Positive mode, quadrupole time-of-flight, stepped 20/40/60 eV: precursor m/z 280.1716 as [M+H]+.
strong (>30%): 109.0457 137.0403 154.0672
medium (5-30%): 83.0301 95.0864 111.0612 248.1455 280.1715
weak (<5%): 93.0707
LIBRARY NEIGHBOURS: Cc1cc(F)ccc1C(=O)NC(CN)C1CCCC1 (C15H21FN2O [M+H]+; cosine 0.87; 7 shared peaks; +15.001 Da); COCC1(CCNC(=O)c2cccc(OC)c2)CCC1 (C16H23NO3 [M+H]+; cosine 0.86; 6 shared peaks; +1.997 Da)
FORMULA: C16H22FNO2
PRECURSOR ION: C16H23FNO2+
FRAGMENTS: 154.0672 C8H9FNO+, 137.0403 C8H6FO+, 111.0612 C7H8F+, 109.0457 C7H6F+, 95.0864 C7H11+
DIAGNOSTIC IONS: 109.0457 = fluorobenzyl
SMILES: COCC1CCC(NC(=O)c2cc(F)ccc2C)CC1
